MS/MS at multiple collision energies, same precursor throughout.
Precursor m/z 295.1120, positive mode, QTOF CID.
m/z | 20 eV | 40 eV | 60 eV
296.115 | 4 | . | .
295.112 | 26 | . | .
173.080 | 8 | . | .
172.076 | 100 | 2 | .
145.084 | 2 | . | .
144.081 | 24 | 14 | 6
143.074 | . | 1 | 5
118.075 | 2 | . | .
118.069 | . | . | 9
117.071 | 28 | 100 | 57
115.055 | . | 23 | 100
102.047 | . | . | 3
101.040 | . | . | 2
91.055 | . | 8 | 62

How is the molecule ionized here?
[M+H]+
Write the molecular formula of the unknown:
C14H18N2O3S
Suggested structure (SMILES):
CCCS(=O)(=O)NCc1coc(-c2ccc(C)cc2)n1
